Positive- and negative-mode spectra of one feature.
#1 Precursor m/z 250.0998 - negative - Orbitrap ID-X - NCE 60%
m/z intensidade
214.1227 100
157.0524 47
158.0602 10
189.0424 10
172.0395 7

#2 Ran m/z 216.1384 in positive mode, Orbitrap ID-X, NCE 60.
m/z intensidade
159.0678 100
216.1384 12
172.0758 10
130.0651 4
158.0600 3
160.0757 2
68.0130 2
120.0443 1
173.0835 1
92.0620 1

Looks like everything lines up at 215.1304 from 250.0998 as [M+Cl]-, 215.1311 from 216.1384 as [M+H]+ neutral.
{"formula": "C14H17NO", "fragments": "from the [M+H]+ precursor, 172.0758 C11H10NO+, 159.0678 C10H9NO+, 158.0600 C10H8NO+, 130.0651 C9H8N+", "name": "2-Pentyl-1H-quinolin-4-one", "smiles": "CCCCCc1cc(=O)c2ccccc2[nH]1"}
